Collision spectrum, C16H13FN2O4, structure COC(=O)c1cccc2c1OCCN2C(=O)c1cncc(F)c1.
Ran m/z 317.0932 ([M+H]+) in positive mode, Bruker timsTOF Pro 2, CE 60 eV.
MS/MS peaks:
Product m/z | 75.0115 | 76.0192 | 96.0249 | 104.0506 | 124.0202 | 132.0454 | 133.0533
rel. int. | 22 | 178 | 1000 | 21 | 92 | 28 | 34
